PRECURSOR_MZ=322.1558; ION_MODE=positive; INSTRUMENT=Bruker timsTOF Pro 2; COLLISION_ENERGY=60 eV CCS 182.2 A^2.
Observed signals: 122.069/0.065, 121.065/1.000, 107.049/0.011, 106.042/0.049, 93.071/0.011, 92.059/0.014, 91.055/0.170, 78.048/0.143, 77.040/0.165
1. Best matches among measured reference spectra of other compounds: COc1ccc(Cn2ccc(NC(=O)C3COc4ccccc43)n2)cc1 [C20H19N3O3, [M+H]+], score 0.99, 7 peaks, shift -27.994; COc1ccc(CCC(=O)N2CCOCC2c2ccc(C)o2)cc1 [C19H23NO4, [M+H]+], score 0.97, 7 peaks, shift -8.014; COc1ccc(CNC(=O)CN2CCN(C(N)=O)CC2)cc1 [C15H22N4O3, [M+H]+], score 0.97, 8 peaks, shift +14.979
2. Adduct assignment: [M+H]+
3. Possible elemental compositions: C19H19N3O2 (+2.5 ppm), C17H24NO3P (-2.7 ppm), C18H24ClNO2 (-3.2 ppm), C12H16FN9O (+7.3 ppm), C12H24N3O5P (+9.9 ppm); 33 CHNOPSFCl formulas within 10 ppm
4. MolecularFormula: C19H19N3O2
5. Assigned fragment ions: 121.065 C8H9O+; 91.055 C7H7+; 77.040 C6H5+
6. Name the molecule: 3-{[(4-methoxyphenyl)methyl]amino}-1-(3-methylphenyl)-1,2-dihydropyrazin-2-one
7. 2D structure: COc1ccc(CNc2nccn(-c3cccc(C)c3)c2=O)cc1
